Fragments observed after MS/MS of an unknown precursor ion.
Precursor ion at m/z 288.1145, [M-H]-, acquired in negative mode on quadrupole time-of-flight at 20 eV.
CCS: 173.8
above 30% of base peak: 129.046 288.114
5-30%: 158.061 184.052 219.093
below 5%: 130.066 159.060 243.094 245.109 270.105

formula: C18H15N3O
groups: amide, benzene ring, pyridine
smiles: O=C(NC1CC1c1ccccc1)c1ccnc2ccncc12
name: N-(2-phenylcyclopropyl)-1,6-naphthyridine-4-carboxamide
